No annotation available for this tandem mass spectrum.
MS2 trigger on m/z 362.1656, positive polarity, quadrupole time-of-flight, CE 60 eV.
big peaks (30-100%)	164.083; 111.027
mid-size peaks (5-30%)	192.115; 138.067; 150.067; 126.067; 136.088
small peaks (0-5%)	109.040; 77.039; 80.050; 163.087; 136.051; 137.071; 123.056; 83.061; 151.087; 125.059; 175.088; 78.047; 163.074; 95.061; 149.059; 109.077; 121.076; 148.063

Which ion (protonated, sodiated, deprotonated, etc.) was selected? [M+H]+
What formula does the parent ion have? C17H24N5O2S+
The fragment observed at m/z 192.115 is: C10H14N3O+
Which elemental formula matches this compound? C17H23N5O2S
Assigned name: 1-[1-(4-methyl-3-oxo-3,4-dihydropyrazin-2-yl)piperidin-3-yl]-3-[(4-methylthiophen-3-yl)methyl]urea
SMILES: C1CCN(c2nccn(C)c2=O)CC1NC(=O)NCc1cscc1C
